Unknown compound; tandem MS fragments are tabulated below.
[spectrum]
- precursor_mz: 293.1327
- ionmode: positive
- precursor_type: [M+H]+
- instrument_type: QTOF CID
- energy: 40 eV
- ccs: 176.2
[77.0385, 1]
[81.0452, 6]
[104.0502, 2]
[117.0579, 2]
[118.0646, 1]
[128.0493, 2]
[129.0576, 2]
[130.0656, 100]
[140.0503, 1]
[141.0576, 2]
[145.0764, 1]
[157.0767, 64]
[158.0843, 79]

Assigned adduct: [M+H]+. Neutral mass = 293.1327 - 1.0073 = 292.1254 Da.
Mass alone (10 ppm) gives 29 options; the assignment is C15H20N2O2S, error +3.0 ppm, RDBE 7.
Explained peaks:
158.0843 C10H10N2+, loss of C5H11O2S
157.0767 C10H9N2+, loss of C5H12O2S
81.0452 C4H5N2+, loss of C11H16O2S
Here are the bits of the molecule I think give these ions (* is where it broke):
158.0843 *Cc1cnn(-c2ccccc2)c1
157.0767 *Cc1cnn(-c2ccccc2)c1
81.0452 *Cc1cnn(*)c1
It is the C15H20N2O2S compound drawn as CC(C)CCS(=O)(=O)Cc1cnn(-c2ccccc2)c1.
